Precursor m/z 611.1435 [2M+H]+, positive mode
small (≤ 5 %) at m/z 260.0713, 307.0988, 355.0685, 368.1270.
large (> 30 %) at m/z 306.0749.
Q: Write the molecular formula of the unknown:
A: C13H11F4NO3
Q: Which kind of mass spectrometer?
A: Bruker timsTOF Pro 2
Q: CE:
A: 20 eV
